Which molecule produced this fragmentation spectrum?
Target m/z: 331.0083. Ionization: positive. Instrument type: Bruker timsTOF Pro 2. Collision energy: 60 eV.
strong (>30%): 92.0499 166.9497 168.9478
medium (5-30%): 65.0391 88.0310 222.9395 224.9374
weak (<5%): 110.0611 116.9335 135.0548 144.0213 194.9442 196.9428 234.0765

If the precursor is [M+H]+, then M = 331.0083 - 1.0073 = 330.0010 Da.
The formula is C15H11BrN2O2 (+1.9 ppm, RDBE 11).
Observed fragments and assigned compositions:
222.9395 C9H4BrO2+, loss of C6H8N2
166.9497 C7H4Br+, loss of C8H8N2O2
92.0499 C6H6N+, loss of C9H6BrNO2
88.0310 C7H4+, loss of C8H8BrN2O2
Compound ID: 7-bromo-N-(6-methylpyridin-2-yl)-1-benzofuran-2-carboxamide; molecular formula C15H11BrN2O2; SMILES Cc1cccc(NC(=O)c2cc3cccc(Br)c3o2)n1
